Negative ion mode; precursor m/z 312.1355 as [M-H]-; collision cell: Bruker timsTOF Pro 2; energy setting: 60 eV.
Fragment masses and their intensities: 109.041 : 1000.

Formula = C17H19N3O3
Precursor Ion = C17H18N3O3-
Smiles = CC(=O)N(CCc1ccccc1)CC(=O)Nc1ncccc1O
